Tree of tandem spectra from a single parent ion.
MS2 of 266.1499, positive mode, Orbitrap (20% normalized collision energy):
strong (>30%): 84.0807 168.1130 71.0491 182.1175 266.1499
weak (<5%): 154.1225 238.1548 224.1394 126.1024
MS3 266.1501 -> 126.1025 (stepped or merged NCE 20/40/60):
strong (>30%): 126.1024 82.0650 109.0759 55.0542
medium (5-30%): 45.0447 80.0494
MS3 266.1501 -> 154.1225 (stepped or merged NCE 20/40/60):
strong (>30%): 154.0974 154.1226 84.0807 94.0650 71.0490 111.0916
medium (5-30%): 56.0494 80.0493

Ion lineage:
C13H20N3O3+ -(C7H8O3)-> C6H12N3+
C13H20N3O3+ -(C4H4N2O2)-> C9H16NO+
1. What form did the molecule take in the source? [M+H]+
2. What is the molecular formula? C13H19N3O3
3. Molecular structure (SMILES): Cc1nc(C2CCCCN2C(=O)C2CCCO2)no1
